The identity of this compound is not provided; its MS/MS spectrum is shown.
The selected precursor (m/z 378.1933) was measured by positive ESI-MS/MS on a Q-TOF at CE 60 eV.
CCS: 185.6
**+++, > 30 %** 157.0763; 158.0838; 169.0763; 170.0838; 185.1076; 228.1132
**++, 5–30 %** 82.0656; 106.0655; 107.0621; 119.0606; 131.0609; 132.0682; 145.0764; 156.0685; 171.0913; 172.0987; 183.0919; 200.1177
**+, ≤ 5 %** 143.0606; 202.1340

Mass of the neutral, [M+H]+ basis: 378.1933 - 1.0073 = 377.1860 Da
Taking C21H23N5O2 from the 60 candidates at 10 ppm (+2.2 ppm error, RDBE 13).
Working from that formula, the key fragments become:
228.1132 C13H14N3O+, loss of C8H10N2O
185.1076 C12H13N2+, loss of C9H11N3O2
171.0913 C11H11N2+, loss of C10H13N3O2
170.0838 C11H10N2+, loss of C10H14N3O2
169.0763 C11H9N2+, loss of C10H15N3O2
158.0838 C10H10N2+, loss of C11H14N3O2
157.0763 C10H9N2+, loss of C11H15N3O2
156.0685 C10H8N2+, loss of C11H16N3O2
132.0682 C8H8N2+, loss of C13H16N3O2
Which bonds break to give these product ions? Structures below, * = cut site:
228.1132 *C(=O)N1CCC(c2nc3ccccc3[nH]2)CC1
185.1076 *CCC(CC*)c1nc2ccccc2[nH]1
132.0682 *C(*)c1nc2ccccc2[nH]1
The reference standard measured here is 4-(1H-1,3-benzodiazol-2-yl)-N-[(4-carbamoylphenyl)methyl]piperidine-1-carboxamide, C21H23N5O2, NC(=O)c1ccc(CNC(=O)N2CCC(c3nc4ccccc4[nH]3)CC2)cc1.
